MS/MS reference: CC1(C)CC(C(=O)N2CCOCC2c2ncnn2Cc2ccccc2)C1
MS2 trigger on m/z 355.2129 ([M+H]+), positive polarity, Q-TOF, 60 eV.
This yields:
- 5-30%: 86.0606 [C4H8NO+]
- 30-100%: 91.0547 [C7H7+]
